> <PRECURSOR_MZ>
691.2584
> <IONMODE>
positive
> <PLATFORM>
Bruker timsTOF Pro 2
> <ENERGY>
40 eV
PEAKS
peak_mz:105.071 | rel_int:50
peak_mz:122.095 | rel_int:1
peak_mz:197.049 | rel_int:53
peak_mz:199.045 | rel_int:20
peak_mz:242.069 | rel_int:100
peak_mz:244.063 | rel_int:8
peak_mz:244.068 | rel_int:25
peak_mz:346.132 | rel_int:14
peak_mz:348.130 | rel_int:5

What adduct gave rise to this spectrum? [2M+H]+. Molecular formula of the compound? C18H20ClN3O2. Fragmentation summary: 346.132 C18H21ClN3O2+; 242.069 C10H13ClN3O2+; 197.049 C9H10ClN2O+; 105.071 C8H9+. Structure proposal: CC(=O)Nc1ccc(NCC(=O)NC(C)c2ccccc2)c(Cl)c1.
